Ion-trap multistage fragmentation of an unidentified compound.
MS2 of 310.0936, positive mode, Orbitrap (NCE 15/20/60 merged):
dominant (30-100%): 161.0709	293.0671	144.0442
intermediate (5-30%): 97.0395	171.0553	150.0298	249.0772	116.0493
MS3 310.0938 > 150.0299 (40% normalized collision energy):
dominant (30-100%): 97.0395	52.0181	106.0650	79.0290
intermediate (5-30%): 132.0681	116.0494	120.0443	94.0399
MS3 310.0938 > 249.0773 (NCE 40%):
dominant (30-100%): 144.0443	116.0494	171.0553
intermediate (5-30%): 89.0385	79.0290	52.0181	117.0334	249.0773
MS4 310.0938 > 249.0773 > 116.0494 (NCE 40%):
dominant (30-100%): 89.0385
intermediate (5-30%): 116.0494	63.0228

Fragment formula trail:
C15H12N5O3+ -(C9H8N2O)-> C6H4N3O2+
C15H12N5O3+ -(CH3NO2)-> C14H9N4O+ -(C6H3N3O)-> C8H6N+
{"adduct": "[M+H]+", "formula": "C15H11N5O3", "smiles": "c1cnc(C(=O)Nc2cccc(-c3ncco3)c2)c(C(N)=O)n1"}
